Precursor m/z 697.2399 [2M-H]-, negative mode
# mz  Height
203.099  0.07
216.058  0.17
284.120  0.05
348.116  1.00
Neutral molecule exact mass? 349.1238. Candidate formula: C17H17F2N3O3. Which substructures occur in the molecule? carboxylic acid; amide; benzene ring; piperidine; pyrazole; aryl fluoride. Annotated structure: Cn1cc(C(=O)N2CCCC(C(=O)O)C2)c(-c2ccc(F)cc2F)n1. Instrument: Bruker timsTOF Pro 2. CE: stepped 20/40/60 eV. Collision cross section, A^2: 255.8.
